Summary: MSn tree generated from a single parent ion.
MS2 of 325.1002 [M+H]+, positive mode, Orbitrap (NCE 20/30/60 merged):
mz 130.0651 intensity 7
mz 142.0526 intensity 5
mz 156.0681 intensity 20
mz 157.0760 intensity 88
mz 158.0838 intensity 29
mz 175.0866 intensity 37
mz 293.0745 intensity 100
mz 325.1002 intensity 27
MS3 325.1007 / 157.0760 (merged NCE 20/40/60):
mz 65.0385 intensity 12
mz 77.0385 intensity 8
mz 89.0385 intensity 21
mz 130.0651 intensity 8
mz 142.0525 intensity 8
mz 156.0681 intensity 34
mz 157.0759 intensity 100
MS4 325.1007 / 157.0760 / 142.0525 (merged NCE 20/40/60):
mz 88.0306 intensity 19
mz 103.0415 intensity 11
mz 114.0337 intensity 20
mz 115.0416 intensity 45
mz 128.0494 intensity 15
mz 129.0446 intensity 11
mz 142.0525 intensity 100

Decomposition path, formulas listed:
C18H17N2O2S+, minus C8H8O2S gives C10H9N2+, minus CH3 gives C9H6N2+
{"formula": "C18H16N2O2S", "smiles": "COC(=O)c1ccccc1SCc1nc2ccccc2nc1C"}
